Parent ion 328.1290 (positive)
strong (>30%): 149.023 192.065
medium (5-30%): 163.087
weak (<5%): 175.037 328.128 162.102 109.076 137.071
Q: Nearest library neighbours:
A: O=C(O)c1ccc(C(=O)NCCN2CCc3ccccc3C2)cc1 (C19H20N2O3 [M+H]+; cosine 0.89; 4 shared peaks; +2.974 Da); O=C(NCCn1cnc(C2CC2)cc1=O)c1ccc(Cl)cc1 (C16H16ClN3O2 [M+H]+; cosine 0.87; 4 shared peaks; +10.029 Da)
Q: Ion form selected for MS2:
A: [M+H]+
Q: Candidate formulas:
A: C17H17N3O4 (-0.6 ppm), C9H21N5O6S (+1.4 ppm), C10H23ClN5O3P (-3.0 ppm), C8H16F3N9S (+4.8 ppm); 26 CHNOPSFCl formulas within 5 ppm
Q: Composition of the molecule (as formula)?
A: C17H17N3O4
Q: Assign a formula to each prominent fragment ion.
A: 192.065 C10H10NO3+; 163.087 C9H11N2O+; 149.023 C8H5O3+
Q: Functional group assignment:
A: amide, benzene ring
Q: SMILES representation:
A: O=C(NCCn1nc(C2CC2)ccc1=O)c1ccc2c(c1)OCO2
Q: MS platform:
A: Orbitrap ID-X
Q: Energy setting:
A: 30% (normalized)
